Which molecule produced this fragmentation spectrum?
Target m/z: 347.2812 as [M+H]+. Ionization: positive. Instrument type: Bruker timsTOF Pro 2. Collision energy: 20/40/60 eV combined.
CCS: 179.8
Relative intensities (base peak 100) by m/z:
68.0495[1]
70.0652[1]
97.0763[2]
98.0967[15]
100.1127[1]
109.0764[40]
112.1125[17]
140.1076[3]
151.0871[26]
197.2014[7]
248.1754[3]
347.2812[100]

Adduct [M+H]+ -> M = 347.2812 - 1.0073 = 346.2739 Da
For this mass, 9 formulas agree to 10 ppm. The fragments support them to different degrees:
C17H35FN4O2 -1.4 ppm, 41%
C20H34N4O +1.9 ppm, 100%
C18H39N2O2P -2.9 ppm, 41%
C13H31FN10 +6.4 ppm, 75%
Best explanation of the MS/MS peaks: C20H34N4O (+1.9 ppm, RDBE 6).
Formulas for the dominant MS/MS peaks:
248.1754 C14H22N3O+, loss of C6H13N
197.2014 C12H25N2+, loss of C8H10N2O
151.0871 C8H11N2O+, loss of C12H24N2
140.1076 C8H14NO+, loss of C12H21N3
112.1125 C7H14N+, loss of C13H21N3O
109.0764 C6H9N2+, loss of C14H26N2O
98.0967 C6H12N+, loss of C14H23N3O
Fragment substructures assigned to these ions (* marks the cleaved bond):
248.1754 *CC1CCCN(C(=O)CCc2c(C)n[nH]c2C)C1
197.2014 *N1CCCC(CN2CCC(C)CC2)C1
151.0871 *C(=O)CCc1c(C)n[nH]c1C
112.1125 *CN1CCC(C)CC1
Here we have 3-(3,5-dimethyl-1H-pyrazol-4-yl)-1-{3-[(4-methylpiperidin-1-yl)methyl]piperidin-1-yl}propan-1-one, C20H34N4O, whose SMILES is Cc1n[nH]c(C)c1CCC(=O)N1CCCC(CN2CCC(C)CC2)C1.
